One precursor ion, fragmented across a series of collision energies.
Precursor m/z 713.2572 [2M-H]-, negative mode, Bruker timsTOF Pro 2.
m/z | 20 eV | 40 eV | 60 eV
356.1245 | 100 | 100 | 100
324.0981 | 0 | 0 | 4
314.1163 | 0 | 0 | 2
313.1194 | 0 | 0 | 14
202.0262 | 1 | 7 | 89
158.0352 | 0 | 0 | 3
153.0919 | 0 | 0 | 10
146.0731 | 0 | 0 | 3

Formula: C18H19N3O5
Smiles: COC(=O)C1(C(=O)Nc2cccc(-c3noc(=O)[nH]3)c2)CC2(CCC2)C1
Name: methyl 2-{[3-(5-oxo-4,5-dihydro-1,2,4-oxadiazol-3-yl)phenyl]carbamoyl}spiro[3.3]heptane-2-carboxylate
